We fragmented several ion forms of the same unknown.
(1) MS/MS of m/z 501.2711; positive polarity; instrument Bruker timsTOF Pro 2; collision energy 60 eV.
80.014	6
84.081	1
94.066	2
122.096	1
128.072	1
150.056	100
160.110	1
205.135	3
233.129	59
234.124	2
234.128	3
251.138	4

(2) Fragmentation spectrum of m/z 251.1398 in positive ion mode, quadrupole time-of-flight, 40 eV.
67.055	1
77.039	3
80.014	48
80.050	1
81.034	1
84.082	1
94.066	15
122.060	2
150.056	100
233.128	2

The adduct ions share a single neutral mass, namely 250.1319 from 501.2711 as [2M+H]+, 250.1325 from 251.1398 as [M+H]+.
formula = C13H18N2O3
fragments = from the [M+H]+ precursor, 150.056 C8H8NO2+, 94.066 C6H8N+, 80.014 C4H2NO+
smiles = CC1(O)CCN(C(=O)c2onc3c2CCCC3)C1
